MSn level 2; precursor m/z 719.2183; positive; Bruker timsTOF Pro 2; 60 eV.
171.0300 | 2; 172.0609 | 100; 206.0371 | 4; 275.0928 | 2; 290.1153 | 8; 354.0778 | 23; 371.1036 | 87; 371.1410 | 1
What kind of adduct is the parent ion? [2M+Na]+. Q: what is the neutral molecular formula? C17H20N2O4S. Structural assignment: COc1c(C)cc(C)cc1S(=O)(=O)Nc1cccc(C)c1C(N)=O. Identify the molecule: 2-(2-methoxy-3,5-dimethylbenzenesulfonamido)-6-methylbenzamide.
